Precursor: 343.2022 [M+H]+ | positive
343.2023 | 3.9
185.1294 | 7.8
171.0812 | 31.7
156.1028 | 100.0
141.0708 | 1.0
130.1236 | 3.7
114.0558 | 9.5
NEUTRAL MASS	342.1943
FORMULA	C20H26N2O3
SMILES	COc1ccc2ccccc2c1CNC(=O)N1CCC(OC)CC1C
INSTRUMENT	Bruker timsTOF Pro 2
COLLISION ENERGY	20 eV
CCS	184.2
